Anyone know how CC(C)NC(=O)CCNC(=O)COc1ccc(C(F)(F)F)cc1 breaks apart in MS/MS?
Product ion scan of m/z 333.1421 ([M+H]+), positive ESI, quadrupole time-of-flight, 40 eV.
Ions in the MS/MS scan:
112.0402 [195]  114.0923 [73]  127.0365 [45]  145.0269 [74]  147.0427 [72]  175.0372 [999]  220.0585 [172]  232.0588 [47]
Collision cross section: 184.8
